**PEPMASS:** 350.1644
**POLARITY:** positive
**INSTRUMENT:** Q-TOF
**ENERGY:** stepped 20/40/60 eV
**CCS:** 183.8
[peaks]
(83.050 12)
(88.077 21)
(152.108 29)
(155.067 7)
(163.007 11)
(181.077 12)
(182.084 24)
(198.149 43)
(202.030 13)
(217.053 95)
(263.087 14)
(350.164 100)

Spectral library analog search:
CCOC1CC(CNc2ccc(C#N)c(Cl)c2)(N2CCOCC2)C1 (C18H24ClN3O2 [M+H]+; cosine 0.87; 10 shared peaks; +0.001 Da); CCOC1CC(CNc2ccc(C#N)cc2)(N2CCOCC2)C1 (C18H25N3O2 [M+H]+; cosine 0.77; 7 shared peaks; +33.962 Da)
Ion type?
[M+H]+
Formula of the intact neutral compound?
C18H24ClN3O2
Give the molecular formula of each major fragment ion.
217.053 C12H10ClN2+, 198.149 C11H20NO2+, 182.084 C12H10N2+, 181.077 C12H9N2+, 163.007 C8H4ClN2+, 152.108 C9H14NO+, 88.077 C4H10NO+, 83.050 C5H7O+
Elucidated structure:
CCOC1CC(CNc2cc(Cl)ccc2C#N)(N2CCOCC2)C1
